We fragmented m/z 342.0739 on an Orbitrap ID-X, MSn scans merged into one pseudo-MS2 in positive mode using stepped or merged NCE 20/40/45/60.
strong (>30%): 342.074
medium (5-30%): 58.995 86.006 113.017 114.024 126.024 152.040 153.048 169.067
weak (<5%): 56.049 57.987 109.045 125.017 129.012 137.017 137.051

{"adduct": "[M+H]+", "formula": "C14H16FN3O2S2", "groups": "sulfonamide, benzene ring, pyrrolidine, thiazole, aryl fluoride", "smiles": "Cc1cc(S(=O)(=O)NC2CCN(c3nccs3)C2)ccc1F"}
